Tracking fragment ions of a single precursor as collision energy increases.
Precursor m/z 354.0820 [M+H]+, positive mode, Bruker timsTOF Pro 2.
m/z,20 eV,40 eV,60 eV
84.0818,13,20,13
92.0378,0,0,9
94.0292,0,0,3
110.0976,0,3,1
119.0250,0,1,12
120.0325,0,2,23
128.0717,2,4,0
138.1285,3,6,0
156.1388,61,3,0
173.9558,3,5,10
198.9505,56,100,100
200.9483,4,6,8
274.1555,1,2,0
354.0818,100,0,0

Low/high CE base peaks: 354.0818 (C15H21BrN3O2+) / 198.9505 (C6H4BrN2O+).
- For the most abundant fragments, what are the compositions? 198.9505 C6H4BrN2O+, 156.1388 C9H18NO+, 120.0325 C6H4N2O+, 119.0250 C6H3N2O+, 84.0818 C5H10N+
- Molecular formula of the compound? C15H20BrN3O2
- What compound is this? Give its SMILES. c1nccc(NC(=O)N2CCC(OC3CCC3)CC2)c1Br
